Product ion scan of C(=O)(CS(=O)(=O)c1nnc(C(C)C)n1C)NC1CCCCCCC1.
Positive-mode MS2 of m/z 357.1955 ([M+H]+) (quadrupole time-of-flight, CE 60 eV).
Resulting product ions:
Ion m/z	INTENSITY	Annotation
110.0721	25.2	C5H8N3+
111.0796	39.4	C7H11O+
124.0880	15.6	C6H10N3+
126.0669	16.0
126.1033	100.0	C6H12N3+
188.0500	30.7
204.0814	34.2
230.0599	29.1
Ion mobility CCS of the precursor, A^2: 190.0
